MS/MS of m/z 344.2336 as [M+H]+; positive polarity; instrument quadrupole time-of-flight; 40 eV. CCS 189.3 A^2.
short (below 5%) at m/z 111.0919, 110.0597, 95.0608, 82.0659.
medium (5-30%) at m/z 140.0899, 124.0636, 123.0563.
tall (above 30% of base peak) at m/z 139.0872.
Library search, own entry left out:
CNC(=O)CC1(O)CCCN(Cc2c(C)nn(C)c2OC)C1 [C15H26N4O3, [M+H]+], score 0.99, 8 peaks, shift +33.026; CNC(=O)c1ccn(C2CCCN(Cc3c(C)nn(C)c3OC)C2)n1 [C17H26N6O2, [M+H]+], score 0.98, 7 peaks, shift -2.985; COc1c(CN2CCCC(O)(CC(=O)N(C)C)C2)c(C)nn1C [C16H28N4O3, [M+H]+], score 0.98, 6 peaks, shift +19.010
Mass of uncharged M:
343.2260
Provide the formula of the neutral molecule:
C20H29N3O2
Parent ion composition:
C20H30N3O2+
Give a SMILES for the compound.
COc1c(CN2CCC(OCc3ccccc3C)CC2)c(C)nn1C
